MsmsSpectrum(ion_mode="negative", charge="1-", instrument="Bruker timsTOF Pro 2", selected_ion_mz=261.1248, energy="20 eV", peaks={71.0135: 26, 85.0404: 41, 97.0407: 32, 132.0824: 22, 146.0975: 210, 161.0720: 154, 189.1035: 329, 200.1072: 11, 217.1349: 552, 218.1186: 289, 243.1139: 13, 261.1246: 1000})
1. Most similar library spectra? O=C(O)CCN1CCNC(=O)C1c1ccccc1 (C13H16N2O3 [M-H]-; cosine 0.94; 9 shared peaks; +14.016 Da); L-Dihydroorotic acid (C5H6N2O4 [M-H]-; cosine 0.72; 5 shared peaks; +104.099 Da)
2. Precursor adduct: [M-H]-
3. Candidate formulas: C14H18N2O3 (+1.3 ppm), C11H19FN2O4 (-3.1 ppm), C12H23O4P (-5.0 ppm), C13H23ClO3 (-5.7 ppm), C14H21ClF2 (+8.0 ppm); 13 CHNOPSFCl formulas within 10 ppm
4. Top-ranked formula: C14H18N2O3
5. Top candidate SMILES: Cc1ccccc1C1C(=O)NCCN1CCC(=O)O
6. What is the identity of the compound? 3-[2-(2-methylphenyl)-3-oxopiperazin-1-yl]propanoic acid
